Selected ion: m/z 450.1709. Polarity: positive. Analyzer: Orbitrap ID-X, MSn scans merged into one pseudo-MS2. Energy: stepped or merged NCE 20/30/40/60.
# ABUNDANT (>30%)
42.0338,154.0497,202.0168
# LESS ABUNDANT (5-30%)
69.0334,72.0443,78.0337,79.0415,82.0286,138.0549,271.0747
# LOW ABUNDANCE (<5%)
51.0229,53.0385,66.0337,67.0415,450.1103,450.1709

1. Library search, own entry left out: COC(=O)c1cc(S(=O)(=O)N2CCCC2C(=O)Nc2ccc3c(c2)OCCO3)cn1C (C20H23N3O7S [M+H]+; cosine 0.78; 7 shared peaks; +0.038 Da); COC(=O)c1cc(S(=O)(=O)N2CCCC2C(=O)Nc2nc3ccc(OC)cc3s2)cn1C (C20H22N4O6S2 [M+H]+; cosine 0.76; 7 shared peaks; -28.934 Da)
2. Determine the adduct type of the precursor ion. [M+H]+
3. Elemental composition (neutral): C21H27N3O6S
4. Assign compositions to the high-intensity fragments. 271.0747 C11H15N2O4S+; 202.0168 C7H8NO4S+; 138.0549 C7H8NO2+; 82.0286 C4H4NO+; 79.0415 C5H5N+; 78.0337 C5H4N+; 69.0334 C4H5O+; 42.0338 C2H4N+
5. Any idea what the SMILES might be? CCOc1ccc(N(C)C(=O)C2CCCN2S(=O)(=O)c2cc(C(=O)OC)n(C)c2)cc1
6. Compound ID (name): METHYL 4-({2-[(4-ETHOXYPHENYL)(METHYL)CARBAMOYL]PYRROLIDIN-1-YL}SULFONYL)-1-METHYL-1H-PYRROLE-2-CARBOXYLATE
